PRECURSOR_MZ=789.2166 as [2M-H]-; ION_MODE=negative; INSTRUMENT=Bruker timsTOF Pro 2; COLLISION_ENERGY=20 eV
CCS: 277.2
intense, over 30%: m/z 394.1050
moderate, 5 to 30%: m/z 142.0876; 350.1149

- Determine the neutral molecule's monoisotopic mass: 395.1115
- From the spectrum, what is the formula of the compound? C18H19F2N3O3S
- Sum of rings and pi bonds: 10
- Give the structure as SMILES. CC1CN(C(=O)Nc2ncc(Cc3ccc(F)c(F)c3)s2)CCC1C(=O)O
